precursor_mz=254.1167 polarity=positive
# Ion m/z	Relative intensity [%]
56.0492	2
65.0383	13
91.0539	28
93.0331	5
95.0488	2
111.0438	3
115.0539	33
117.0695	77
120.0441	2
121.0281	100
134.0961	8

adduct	[M+H]+
formula	C16H15NO2
fragments	121.0281 C7H5O2+, 117.0695 C9H9+, 115.0539 C9H7+
smiles	Oc1ccccc1C1=NC(Cc2ccccc2)CO1
instrument	Orbitrap ID-X
collision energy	NCE 60
